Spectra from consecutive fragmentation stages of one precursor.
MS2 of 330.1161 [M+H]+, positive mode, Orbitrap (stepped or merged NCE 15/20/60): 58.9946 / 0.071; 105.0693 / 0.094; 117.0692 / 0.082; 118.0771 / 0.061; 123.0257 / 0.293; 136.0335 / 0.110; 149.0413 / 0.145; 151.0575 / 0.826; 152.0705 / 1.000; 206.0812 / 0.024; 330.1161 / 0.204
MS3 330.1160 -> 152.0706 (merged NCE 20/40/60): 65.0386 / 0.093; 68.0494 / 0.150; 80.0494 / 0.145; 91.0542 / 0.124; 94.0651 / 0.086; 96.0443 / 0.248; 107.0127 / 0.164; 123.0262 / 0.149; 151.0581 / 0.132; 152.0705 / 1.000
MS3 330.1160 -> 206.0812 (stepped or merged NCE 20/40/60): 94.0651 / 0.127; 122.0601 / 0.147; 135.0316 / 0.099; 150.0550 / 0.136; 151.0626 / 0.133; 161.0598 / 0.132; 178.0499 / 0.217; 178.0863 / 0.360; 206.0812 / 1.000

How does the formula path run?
C18H20NO3S+ -(C10H10OS)-> C8H10NO2+
C18H20NO3S+ -(C7H8S)-> C11H12NO3+
- What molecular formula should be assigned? C18H19NO3S
- Can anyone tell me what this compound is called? N-(2,3-dihydro-1,4-benzodioxin-6-yl)-2-[(4-methylphenyl)sulfanyl]propanamide
- Proposed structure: c1(SC(C)C(=O)Nc2ccc3c(c2)OCCO3)ccc(C)cc1
